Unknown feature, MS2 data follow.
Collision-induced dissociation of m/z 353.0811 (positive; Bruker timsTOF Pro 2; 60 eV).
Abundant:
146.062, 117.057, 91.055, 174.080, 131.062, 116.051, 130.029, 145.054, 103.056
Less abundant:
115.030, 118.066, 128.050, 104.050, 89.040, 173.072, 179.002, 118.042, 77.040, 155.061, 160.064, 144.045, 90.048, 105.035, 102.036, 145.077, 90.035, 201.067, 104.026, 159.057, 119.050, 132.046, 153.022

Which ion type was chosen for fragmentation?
[M+H]+
exact_mass_neutral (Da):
352.0727
Assign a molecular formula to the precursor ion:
C18H14ClN4O2+
Main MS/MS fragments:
179.002 C8H4ClN2O+, 155.061 C10H7N2+, 144.045 C9H6NO+, 130.029 C8H4NO+, 104.050 C7H6N+, 102.036 C7H4N+, 90.035 C6H4N+, 77.040 C6H5+
Which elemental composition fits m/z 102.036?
C7H4N+
What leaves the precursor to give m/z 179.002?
C10H10N2O
Do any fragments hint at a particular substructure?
77.040 = phenyl
Proposed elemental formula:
C18H13ClN4O2
Hydrogen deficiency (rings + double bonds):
14
What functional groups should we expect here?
amide; nitrile; benzene ring; aryl chloride
Best-matching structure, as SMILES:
Cn1nc(CC(=O)Nc2ccc(C#N)c(Cl)c2)c2ccccc2c1=O
